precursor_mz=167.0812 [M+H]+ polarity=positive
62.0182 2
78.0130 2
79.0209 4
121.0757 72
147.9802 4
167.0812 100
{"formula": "C8H10N2O2", "fragments": "121.0757 C7H9N2+", "smiles": "O=C(O)Cn1cc(C2CC2)cn1", "instrument": "Orbitrap ID-X", "collision_energy": "NCE 15"}
